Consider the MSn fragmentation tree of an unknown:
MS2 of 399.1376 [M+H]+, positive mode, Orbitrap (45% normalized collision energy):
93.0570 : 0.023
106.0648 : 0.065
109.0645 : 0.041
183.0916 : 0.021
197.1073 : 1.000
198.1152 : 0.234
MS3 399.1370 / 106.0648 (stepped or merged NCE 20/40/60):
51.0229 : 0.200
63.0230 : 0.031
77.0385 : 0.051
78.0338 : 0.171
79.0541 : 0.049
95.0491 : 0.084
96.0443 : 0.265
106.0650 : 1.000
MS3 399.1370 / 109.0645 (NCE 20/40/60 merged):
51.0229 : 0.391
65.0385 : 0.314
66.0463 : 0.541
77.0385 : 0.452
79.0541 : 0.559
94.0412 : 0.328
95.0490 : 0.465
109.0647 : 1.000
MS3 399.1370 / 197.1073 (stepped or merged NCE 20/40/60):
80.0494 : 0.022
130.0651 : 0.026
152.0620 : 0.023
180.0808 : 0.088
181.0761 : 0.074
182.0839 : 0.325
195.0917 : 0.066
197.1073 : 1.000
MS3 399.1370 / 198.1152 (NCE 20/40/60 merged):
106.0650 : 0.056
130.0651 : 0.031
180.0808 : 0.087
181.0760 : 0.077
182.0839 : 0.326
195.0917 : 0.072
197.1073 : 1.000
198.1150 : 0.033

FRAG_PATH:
C21H23N2O4S+, minus C14H15NO4S gives C7H8N+
C21H23N2O4S+, minus C14H14N2O3S gives C7H9O+
C21H23N2O4S+, minus C8H10O4S gives C13H13N2+
Determine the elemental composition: C21H22N2O4S. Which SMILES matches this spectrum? COc1ccc(OC)c(S(=O)(=O)Nc2cccc(CCc3ccccn3)c2)c1.
